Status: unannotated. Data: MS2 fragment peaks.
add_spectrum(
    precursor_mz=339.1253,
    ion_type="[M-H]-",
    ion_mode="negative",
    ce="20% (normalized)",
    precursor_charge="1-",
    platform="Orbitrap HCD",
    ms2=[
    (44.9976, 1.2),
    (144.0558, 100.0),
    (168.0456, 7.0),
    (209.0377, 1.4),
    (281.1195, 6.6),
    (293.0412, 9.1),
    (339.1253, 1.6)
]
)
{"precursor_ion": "C18H16FN4O2-", "formula": "C18H17FN4O2", "smiles": "O=C(COc1ccc(F)cc1)NCCn1cc(-c2ccncc2)cn1"}
